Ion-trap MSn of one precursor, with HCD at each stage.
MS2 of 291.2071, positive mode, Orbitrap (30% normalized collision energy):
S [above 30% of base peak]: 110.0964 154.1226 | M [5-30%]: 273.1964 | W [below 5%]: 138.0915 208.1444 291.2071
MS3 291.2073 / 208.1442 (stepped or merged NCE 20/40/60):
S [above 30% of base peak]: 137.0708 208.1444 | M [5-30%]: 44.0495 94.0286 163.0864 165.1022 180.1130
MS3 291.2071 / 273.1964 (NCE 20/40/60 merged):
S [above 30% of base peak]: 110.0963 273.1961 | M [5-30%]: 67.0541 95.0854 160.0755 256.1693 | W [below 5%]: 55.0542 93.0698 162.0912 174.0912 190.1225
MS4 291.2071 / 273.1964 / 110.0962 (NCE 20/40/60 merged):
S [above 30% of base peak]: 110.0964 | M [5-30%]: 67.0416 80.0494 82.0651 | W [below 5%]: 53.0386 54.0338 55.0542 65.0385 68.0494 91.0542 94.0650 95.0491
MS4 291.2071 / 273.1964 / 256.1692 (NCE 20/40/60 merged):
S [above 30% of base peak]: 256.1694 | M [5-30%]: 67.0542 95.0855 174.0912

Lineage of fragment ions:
C17H27N2O2+, minus H2O gives C17H25N2O+, minus C10H13NO gives C7H12N+
C17H27N2O2+, minus H2O gives C17H25N2O+, minus H3N gives C17H22NO+
1. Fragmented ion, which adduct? [M+H]+
2. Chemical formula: C17H26N2O2
3. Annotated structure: CCc1ccc(O)c(NC(=O)CC(C)C2CCCNC2)c1
4. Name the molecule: N-(5-ethyl-2-hydroxyphenyl)-3-(piperidin-3-yl)butanamide
